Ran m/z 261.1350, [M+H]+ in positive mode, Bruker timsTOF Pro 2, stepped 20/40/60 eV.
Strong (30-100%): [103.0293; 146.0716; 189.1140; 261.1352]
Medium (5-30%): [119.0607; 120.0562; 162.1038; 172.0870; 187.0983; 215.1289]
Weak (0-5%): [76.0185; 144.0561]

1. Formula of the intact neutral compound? C13H16N4O2
2. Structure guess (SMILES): C(#N)c1cccc(N2CCN(C(=O)C(C)O)CC2)n1
